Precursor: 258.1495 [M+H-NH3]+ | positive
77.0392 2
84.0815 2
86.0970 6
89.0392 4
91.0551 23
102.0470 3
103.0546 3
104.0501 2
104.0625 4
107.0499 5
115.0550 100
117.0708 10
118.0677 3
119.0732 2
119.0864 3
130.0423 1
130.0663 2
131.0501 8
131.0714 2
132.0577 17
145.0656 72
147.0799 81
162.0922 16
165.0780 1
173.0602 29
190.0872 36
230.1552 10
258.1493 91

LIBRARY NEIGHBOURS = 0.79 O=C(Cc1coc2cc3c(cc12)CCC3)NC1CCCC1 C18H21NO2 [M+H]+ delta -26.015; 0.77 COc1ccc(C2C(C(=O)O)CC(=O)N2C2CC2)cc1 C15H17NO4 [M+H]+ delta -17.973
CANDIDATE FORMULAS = C9H22N8S (-0.1 ppm), C16H22N2O2 (+2.4 ppm), C14H27O3P (-3.7 ppm); 9 CHNOPSFCl formulas within 10 ppm
FORMULA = C16H22N2O2
PRECURSOR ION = C16H20NO2+
FRAGMENTS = 190.0872 C11H12NO2+, 173.0602 C11H9O2+, 147.0799 C10H11O+, 145.0656 C10H9O+, 115.0550 C9H7+
GROUPS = amide; methoxy; primary amine; benzene ring
NAME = 1-amino-N-cyclopentyl-4-methoxy-2,3-dihydro-1H-indene-1-carboxamide
SMILES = COc1cccc2c1CCC2(N)C(=O)NC1CCCC1
INSTRUMENT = Bruker timsTOF Pro 2
COLLISION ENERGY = stepped 20/40/60 eV
CCS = 163.1
